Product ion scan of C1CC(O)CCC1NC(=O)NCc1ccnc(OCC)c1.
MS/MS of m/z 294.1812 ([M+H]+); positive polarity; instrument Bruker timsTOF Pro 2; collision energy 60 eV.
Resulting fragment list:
strong (>30%): 133.040 [C7H5N2O+] 151.051 [C7H7N2O2+] 80.050 [C5H6N+] 105.045 [C6H5N2+]
medium (5-30%): 109.053 [C6H7NO+] 90.034 [C6H4N+] 123.056 [C6H7N2O+] 81.070 [C6H9+] 108.045 [C6H6NO+] 96.045 [C5H6NO+] 79.054 [C6H7+] 78.034 [C5H4N+] 91.041 [C6H5N+]
weak (<5%): 77.039 [C6H5+] 106.029 [C6H4NO+] 125.071 [C6H9N2O+]
CCS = 179.0
